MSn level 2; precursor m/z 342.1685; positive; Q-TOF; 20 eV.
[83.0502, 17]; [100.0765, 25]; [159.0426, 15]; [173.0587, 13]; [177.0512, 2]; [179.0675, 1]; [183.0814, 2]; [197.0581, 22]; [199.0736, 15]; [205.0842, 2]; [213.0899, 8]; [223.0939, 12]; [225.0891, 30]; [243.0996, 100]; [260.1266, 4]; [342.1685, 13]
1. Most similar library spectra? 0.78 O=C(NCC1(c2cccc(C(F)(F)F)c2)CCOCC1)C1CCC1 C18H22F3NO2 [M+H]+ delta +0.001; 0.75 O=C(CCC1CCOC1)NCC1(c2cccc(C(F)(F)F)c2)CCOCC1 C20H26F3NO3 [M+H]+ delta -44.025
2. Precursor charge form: [M+H]+
3. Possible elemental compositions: C13H28NO7P (+2.6 ppm), C18H22F3NO2 (+2.8 ppm), C16H19N7O2 (+3.5 ppm), C15H26F3NO2S (-7.1 ppm); 44 CHNOPSFCl formulas within 10 ppm
4. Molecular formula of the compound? C18H22F3NO2
5. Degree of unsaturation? 7
6. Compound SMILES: CC1CC1C(=O)NC(c1cccc(C(F)(F)F)c1)C1CCOCC1
